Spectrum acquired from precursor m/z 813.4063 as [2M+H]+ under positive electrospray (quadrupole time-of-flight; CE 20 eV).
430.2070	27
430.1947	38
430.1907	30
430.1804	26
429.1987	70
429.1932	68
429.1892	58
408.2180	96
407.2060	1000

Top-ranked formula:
C23H26N4O3
MS2 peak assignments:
407.2060 C23H27N4O3+
